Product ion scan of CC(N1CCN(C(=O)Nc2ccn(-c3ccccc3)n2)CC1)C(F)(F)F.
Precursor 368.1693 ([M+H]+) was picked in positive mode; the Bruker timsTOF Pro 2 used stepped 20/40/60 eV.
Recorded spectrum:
major: 183.1111 [C7H14F3N2+], 186.0670 [C10H8N3O+]
moderate: 140.0686 [C5H9F3N+], 143.0609 [C9H7N2+]
minor: 77.0385 [C6H5+], 116.0498, 118.0652, 119.0614
Ion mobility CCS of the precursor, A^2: 189.7
